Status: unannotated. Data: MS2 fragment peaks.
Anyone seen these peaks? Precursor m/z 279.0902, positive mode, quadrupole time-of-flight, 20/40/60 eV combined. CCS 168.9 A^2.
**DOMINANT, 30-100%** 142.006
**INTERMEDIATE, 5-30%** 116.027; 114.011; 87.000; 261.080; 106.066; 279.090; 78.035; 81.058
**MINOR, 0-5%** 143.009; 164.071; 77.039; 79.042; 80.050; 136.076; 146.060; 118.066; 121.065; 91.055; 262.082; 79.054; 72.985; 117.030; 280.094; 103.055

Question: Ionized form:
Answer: [M+H]+
Question: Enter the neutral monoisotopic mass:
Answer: 278.0822
Question: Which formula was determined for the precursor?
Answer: C14H16ClN2O2+
Question: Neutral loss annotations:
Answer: H2O (water) to 261.080
Question: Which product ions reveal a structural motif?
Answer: 77.039 = phenyl
Question: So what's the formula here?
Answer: C14H15ClN2O2
Question: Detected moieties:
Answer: amide, alcohol, benzene ring, aryl chloride
Question: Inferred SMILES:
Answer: C(=O)(Nc1ccc(CCO)cc1)c1cc(Cl)cn1C
Question: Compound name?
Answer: 4-chloro-N-[4-(2-hydroxyethyl)phenyl]-1-methyl-1H-pyrrole-2-carboxamide
